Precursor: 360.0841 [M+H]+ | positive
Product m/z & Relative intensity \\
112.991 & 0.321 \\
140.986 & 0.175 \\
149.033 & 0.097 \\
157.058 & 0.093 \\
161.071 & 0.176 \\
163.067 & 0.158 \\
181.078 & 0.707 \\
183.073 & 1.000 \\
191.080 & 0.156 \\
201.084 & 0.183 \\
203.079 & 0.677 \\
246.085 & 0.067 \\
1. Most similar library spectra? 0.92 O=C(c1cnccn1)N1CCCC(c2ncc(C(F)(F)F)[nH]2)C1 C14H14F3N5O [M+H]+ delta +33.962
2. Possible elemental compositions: C14H13ClF3N5O (+2.1 ppm), C14H15F6NOS (-2.9 ppm), C11H22ClN3O4S2 (+7.8 ppm), C13H15ClFN5O4 (-7.9 ppm); 118 CHNOPSFCl formulas within 10 ppm
3. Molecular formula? C14H13ClF3N5O
4. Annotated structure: O=C(c1ncncc1Cl)N1CCCC(c2ncc(C(F)(F)F)[nH]2)C1
5. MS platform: Bruker timsTOF Pro 2
6. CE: 40 eV
7. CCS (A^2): 173.0
